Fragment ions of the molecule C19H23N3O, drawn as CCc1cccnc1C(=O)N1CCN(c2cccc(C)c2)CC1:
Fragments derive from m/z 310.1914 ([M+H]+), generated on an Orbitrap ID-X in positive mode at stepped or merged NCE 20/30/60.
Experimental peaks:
78.034;2
79.054;7
96.044;8
106.065;91
119.073;2
124.076;9
133.076;23
134.096;3
175.123;2
177.102;100
203.118;8
267.149;7
292.181;2
310.191;43
